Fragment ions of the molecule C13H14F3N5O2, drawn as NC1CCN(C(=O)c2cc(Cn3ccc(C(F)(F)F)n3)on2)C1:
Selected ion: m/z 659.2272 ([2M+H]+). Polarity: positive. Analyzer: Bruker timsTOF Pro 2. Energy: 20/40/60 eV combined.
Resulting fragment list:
strong (>30%): 330.1169 [C13H15F3N5O2+]
medium (5-30%): 159.1159
weak (<5%): 70.0659 [C4H8N+] 97.0501 113.0730 157.1010
Ion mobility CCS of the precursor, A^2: 227.1
